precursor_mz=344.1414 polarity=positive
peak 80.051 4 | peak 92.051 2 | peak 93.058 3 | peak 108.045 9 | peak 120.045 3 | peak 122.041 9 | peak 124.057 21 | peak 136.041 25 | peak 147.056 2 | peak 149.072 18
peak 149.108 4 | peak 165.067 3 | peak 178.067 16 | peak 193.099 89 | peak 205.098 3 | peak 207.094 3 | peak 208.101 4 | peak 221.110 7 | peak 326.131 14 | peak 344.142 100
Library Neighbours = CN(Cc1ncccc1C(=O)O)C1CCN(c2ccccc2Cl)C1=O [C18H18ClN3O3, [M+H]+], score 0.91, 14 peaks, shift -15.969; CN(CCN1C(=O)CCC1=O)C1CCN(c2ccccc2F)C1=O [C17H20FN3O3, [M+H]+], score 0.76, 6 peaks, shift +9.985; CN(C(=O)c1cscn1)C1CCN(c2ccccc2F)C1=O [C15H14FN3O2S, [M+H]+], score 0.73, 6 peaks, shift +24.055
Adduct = [M+H]+
Formula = C18H18FN3O3
Precursor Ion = C18H19FN3O3+
Fragments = 326.131 C18H17FN3O2+, 221.110 C12H14FN2O+, 208.101 C11H13FN2O+, 207.094 C11H12FN2O+, 178.067 C10H9FNO+, 124.057 C7H7FN+, 122.041 C7H5FN+
Rdbe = 11
Groups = carboxylic acid; lactam; tertiary amine; benzene ring; pyridine; aryl fluoride
Smiles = CN(Cc1ncccc1C(=O)O)C1CCN(c2ccccc2F)C1=O
Instrument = Bruker timsTOF Pro 2
Collision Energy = 20/40/60 eV combined
Ccs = 178.5
